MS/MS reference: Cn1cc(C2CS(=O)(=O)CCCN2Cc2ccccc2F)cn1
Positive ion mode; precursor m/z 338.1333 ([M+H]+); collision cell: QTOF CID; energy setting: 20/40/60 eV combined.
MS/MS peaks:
109.045 (999) "C7H6F+"
338.134 (582) "C16H21FN3O2S+"
213.070 (113) "C9H13N2O2S+"
107.061 (103) "C6H7N2+"
83.030 (83)
171.023 (45)
164.087 (38) "C10H11FN+"
217.114 (29) "C13H14FN2+"
Ion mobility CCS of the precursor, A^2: 173.6
